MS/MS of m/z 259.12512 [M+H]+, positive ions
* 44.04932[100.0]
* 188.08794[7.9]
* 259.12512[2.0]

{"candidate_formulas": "C12H16F2N2O2 (-0.5 ppm), C15H15FN2O (+3.9 ppm), C9H17F3N2O3 (-5.0 ppm); 8 CHNOPSFCl formulas within 5 ppm", "formula": "C12H16F2N2O2", "fragments": "188.08794 C9H12F2NO+; 44.04932 C2H6N+", "smiles": "Cc1ccc(NC(=O)C(C)N)cc1OCC(F)F", "instrument": "Orbitrap ID-X", "collision_energy": "NCE 20"}
